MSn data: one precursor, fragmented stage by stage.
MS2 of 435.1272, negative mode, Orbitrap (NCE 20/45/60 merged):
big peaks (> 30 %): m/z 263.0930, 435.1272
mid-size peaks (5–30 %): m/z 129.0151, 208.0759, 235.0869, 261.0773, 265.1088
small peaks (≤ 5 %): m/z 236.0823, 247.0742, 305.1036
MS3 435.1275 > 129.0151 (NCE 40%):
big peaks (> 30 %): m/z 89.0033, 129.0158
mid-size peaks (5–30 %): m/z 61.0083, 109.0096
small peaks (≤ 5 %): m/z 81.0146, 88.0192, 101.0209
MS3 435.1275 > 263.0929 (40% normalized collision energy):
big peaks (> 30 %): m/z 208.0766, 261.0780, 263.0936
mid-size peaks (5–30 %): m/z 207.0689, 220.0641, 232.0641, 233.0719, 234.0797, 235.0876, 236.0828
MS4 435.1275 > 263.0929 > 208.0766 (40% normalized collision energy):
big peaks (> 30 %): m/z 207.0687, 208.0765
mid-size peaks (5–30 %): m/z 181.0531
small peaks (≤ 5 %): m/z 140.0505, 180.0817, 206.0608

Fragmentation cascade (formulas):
C23H17F2N4O3- -(C8H6F2O2)-> C15H11N4O-
adduct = [M-H]-
formula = C23H18F2N4O3
smiles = O=C(COc1ccc(F)c(F)c1)N1CCc2c(nc3cc(-c4ccccc4)[nH]n3c2=O)C1
